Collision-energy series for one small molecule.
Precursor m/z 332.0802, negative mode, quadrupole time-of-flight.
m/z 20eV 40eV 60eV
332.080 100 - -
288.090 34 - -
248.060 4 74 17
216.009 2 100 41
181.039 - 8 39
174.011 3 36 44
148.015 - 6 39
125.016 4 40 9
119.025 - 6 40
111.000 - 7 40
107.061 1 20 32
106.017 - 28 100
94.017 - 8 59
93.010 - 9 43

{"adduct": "[M-H]-", "formula": "C16H16ClN3O3", "smiles": "O=C(O)CN(Cc1ccc(Cl)cc1)C(=O)c1cnn(C2CC2)c1"}
